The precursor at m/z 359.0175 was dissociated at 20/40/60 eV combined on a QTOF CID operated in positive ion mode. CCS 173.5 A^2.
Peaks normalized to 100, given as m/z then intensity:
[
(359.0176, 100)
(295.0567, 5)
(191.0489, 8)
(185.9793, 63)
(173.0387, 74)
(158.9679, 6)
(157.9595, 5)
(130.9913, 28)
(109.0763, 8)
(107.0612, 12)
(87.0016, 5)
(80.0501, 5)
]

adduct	[M+H]+
neutral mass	358.0099
fragments	185.9793 C6H7BrN2+, 173.0387 C6H9N2O2S+, 130.9913 C3H3N2O2S+, 109.0763 C6H9N2+, 107.0612 C6H7N2+
formula	C12H15BrN4O2S
rdbe	7
groups	aniline nitrogen, sulfonamide, pyridine, imidazole, aryl bromide
smiles	Cc1cc(Br)cnc1NS(=O)(=O)c1cn(C(C)C)cn1
